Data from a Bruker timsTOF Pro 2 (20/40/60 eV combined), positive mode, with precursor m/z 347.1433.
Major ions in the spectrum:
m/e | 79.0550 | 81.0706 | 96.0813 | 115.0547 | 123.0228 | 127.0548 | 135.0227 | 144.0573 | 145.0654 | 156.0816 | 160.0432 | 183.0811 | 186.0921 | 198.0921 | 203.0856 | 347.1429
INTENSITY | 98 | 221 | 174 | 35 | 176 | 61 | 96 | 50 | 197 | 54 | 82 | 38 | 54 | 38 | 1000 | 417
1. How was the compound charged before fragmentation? [M+H]+
2. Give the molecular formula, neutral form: C18H22N2O3S
3. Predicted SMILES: C1CC2CC1N(S(=O)(=O)NCCOc1cccc3ccccc13)C2
